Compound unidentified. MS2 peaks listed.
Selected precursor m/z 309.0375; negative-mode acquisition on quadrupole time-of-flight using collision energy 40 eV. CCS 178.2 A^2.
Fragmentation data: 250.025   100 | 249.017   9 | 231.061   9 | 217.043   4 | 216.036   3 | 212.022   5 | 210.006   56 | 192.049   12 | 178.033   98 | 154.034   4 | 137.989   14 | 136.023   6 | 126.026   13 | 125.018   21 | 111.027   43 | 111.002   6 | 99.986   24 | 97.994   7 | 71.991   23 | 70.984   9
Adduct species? [M-H]-
Ion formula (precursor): C13H13N2O3S2-
Which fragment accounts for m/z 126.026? C5H6N2S-
Write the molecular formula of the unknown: C13H14N2O3S2
What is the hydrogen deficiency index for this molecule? 8
Groups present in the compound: carboxylic acid, amide, thiophene, thiazole
Structure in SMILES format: Cc1cc(C(=O)NCc2nc(C(=O)O)c(C)s2)sc1C
Name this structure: 2-{[(4,5-dimethylthiophen-2-yl)formamido]methyl}-5-methyl-1,3-thiazole-4-carboxylic acid
